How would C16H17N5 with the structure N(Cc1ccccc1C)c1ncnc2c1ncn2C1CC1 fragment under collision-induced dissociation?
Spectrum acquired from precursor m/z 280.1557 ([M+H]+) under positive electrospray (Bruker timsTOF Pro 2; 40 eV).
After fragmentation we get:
<77.0384, 79>|<79.0539, 90>|<103.0544, 67>|<105.0702, 1000>|<176.0935, 44>|<188.0937, 32>
